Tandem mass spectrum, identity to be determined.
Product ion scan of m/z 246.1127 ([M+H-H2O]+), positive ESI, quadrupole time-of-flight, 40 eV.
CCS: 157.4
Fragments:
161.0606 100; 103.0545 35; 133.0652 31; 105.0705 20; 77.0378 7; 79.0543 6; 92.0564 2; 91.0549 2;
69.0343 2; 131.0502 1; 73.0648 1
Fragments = 161.0606 C10H9O2+, 133.0652 C9H9O+, 105.0705 C8H9+, 103.0545 C8H7+, 77.0378 C6H5+
Diagnostic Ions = 77.0378 = phenyl
Formula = C14H17NO4
Groups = carboxylic acid; amide; benzene ring
Smiles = CC(CNC(=O)c1ccc2c(c1)CCOC2)C(=O)O
